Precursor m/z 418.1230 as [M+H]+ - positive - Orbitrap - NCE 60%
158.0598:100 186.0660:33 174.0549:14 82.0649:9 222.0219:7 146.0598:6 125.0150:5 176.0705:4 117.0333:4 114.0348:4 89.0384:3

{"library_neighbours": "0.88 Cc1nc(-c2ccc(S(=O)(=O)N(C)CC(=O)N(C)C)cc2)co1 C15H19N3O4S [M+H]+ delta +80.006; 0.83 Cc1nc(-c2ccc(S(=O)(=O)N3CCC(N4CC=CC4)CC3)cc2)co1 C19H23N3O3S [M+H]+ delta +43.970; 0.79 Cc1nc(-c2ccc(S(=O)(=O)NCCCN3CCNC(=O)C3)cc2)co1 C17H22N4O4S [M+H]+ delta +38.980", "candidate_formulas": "C20H20FN3O4S (-0.3 ppm), C13H17F2N9O3S (+3.4 ppm), C14H25ClFN3O6S (+4.9 ppm); 103 CHNOPSFCl formulas within 5 ppm", "formula": "C20H20FN3O4S", "smiles": "Cc1nc(-c2ccc(S(=O)(=O)N3CCC(COc4ccc(F)cn4)C3)cc2)co1"}
